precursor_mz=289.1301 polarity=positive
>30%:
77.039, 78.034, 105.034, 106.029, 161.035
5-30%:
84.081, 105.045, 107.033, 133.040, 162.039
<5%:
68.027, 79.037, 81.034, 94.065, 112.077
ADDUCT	[M+H]+
FORMULA	C14H16N4O3
RDBE	9
SMILES	C1CC(C(N)=O)CCN1C(=O)c1cc(-c2ccco2)[nH]n1
INSTRUMENT	Bruker timsTOF Pro 2
COLLISION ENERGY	60 eV
CCS	166.1
